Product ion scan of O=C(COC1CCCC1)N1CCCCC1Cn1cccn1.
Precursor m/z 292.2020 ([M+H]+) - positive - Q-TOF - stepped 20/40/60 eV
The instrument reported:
strong (>30%): 156.1026 [C8H14NO2+] 224.1652 [C13H22NO2+]
medium (5-30%): 98.0970 [C6H12N+]
weak (<5%): 110.0968 [C7H12N+] 140.1074 [C8H14NO+] 292.2027 [C16H26N3O2+]
